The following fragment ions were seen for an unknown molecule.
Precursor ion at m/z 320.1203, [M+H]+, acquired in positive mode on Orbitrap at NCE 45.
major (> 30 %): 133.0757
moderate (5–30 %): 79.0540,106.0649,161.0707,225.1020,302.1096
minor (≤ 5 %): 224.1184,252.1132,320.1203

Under [M+H]+, neutral M equals 320.1203 - 1.0073 = 319.1130 Da.
28 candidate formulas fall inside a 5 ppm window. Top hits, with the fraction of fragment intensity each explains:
C16H15F2N3O2 -0.7 ppm, 100%
C19H14FN3O +2.9 ppm, 100%
C9H12F3N9O +4.2 ppm, 100%
Both C16H15F2N3O2 and C19H14FN3O annotate the same product ions, yet the formula is C16H15F2N3O2 (-0.7 ppm, RDBE 10).
Here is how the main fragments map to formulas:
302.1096 C16H14F2N3O+, loss of water (H2O)
161.0707 C9H9N2O+, loss of C7H7F2NO
133.0757 C8H9N2+, loss of C8H7F2NO2
79.0540 C6H7+, loss of C10H9F2N3O2
Substructure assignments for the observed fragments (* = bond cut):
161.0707 *C(=O)c1ncnc2c1CCCC2
133.0757 *c1ncnc2c1CCCC2
79.0540 *c1cccc(*)c1
This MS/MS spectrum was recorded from O=C(Nc1cccc(OC(F)F)c1)c1ncnc2c1CCCC2, which has the formula C16H15F2N3O2.
